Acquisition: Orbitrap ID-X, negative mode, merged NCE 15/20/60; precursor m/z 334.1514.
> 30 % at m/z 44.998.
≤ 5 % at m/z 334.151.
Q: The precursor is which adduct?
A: [M+HCOO]-
Q: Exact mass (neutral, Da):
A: 289.1539
Q: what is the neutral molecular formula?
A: C14H19N5O2
Q: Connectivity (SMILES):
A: CC1COCCN1Cc1cn(-c2ccnc(CO)c2)nn1
